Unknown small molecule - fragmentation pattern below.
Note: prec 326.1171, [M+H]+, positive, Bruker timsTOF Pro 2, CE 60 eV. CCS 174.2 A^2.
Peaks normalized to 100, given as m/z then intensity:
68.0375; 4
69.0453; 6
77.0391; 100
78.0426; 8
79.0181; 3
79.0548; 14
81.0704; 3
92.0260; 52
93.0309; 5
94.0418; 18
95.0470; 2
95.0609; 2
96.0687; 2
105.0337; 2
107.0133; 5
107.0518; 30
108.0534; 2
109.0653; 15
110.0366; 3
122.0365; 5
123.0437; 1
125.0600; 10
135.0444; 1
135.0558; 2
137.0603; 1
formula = C14H19N3O4S
name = N-[3-(1H-imidazol-1-yl)propyl]-2,5-dimethoxybenzene-1-sulfonamide
smiles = c1cc(OC)c(S(=O)(=O)NCCCn2ccnc2)cc1OC
